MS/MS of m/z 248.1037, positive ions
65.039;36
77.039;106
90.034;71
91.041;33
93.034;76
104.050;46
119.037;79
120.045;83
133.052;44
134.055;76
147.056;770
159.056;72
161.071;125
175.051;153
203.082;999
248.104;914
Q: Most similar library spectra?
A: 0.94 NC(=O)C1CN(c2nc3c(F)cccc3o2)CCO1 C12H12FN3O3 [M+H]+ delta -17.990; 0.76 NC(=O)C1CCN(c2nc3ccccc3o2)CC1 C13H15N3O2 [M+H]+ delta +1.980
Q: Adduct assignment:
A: [M+H]+
Q: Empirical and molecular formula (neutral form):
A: C12H13N3O3
Q: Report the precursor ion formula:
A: C12H14N3O3+
Q: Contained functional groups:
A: amide; benzene ring; morpholine
Q: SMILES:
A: NC(=O)C1CN(c2nc3ccccc3o2)CCO1
Q: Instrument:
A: Bruker timsTOF Pro 2
Q: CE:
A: 20/40/60 eV combined
Q: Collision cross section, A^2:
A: 149.3
